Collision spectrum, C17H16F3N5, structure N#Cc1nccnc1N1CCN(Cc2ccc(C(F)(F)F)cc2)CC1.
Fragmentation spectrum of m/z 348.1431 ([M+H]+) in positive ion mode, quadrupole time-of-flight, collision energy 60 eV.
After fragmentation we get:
mz,intensity,formula
83.0300,3,
99.0235,2,C8H3+
109.0456,70,C7H6F+
119.0300,9,C8H4F+
139.0365,9,C8H5F2+
147.0362,2,
147.0676,5,C7H7N4+
159.0425,100,C8H6F3+
CCS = 184.0
